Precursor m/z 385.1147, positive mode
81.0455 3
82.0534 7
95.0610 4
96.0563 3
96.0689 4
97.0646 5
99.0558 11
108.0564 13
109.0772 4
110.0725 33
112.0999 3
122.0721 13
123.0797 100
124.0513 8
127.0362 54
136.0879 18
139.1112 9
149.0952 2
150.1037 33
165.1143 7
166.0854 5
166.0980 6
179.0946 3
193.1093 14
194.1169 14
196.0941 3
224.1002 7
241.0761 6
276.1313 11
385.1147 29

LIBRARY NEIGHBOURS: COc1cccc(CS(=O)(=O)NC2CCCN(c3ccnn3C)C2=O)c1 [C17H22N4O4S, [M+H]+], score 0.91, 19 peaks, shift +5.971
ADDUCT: [M+H]+
NEUTRAL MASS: 384.1068
FORMULA: C16H18F2N4O3S
FRAGMENTS: 166.0980 C8H12N3O+, 127.0362 C7H5F2+, 96.0689 C5H8N2+, 82.0534 C4H6N2+
SMILES: Cn1nccc1N1CCCC(NS(=O)(=O)Cc2c(F)cccc2F)C1=O
NAME: 1-(2,6-difluorophenyl)-N-[1-(1-methyl-1H-pyrazol-5-yl)-2-oxopiperidin-3-yl]methanesulfonamide
INSTRUMENT: Bruker timsTOF Pro 2
COLLISION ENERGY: 40 eV
CCS: 182.8
